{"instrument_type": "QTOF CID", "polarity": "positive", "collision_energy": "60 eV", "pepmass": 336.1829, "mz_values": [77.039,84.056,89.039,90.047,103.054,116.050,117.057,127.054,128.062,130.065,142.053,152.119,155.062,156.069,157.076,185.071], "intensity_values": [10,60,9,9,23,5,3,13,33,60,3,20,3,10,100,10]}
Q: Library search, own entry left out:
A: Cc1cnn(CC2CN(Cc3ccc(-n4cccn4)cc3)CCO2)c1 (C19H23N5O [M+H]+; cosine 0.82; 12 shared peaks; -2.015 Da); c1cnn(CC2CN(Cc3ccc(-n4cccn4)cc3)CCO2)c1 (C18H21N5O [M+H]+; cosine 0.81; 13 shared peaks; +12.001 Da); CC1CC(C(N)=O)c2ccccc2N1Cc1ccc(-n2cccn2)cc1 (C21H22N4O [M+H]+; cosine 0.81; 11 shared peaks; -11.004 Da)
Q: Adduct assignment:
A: [M+H]+
Q: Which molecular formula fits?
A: C19H21N5O
Q: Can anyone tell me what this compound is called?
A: N-(5-cyclopentyl-1H-pyrazol-3-yl)-2-[4-(1H-pyrazol-1-yl)phenyl]acetamide
Q: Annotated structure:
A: O=C(Cc1ccc(-n2cccn2)cc1)Nc1cc(C2CCCC2)[nH]n1
